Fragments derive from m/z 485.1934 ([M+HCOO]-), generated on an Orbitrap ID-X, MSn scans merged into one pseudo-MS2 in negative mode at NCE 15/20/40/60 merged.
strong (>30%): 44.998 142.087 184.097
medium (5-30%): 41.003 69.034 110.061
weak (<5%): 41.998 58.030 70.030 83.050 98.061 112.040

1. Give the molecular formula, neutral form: C24H28N2O6
2. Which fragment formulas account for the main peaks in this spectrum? 184.097 C9H14NO3-, 142.087 C7H12NO2-, 69.034 C4H5O-, 44.998 CHO2-, 41.003 C2HO-
3. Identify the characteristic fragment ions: 41.998 = cyanate
4. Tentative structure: COCCCNC(=O)C1CCC(=O)N(c2ccc3c(c2)OCO3)C1c1ccc(OC)cc1
5. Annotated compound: 1-(2H-1,3-BENZODIOXOL-5-YL)-2-(4-METHOXYPHENYL)-N-(3-METHOXYPROPYL)-6-OXOPIPERIDINE-3-CARBOXAMIDE
